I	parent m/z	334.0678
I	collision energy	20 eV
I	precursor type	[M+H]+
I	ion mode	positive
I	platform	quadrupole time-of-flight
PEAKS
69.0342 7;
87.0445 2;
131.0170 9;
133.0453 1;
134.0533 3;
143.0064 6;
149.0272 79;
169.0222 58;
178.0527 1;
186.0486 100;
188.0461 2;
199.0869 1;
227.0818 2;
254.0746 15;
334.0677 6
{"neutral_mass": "333.0602", "precursor_ion": "C14H18ClFNO3S+", "fragments": "186.0486 C9H10ClFN+; 169.0222 C9H7ClF+; 149.0272 C5H9O3S+", "formula": "C14H17ClFNO3S", "rdbe": "6", "groups": "amide; benzene ring; aryl fluoride; aryl chloride", "name": "N-[(1R,2S)-2-(4-chloro-3-fluorophenyl)cyclopropyl]-3-methanesulfonyl-2-methylpropanamide", "smiles": "CC(CS(C)(=O)=O)C(=O)NC1CC1c1ccc(Cl)c(F)c1"}
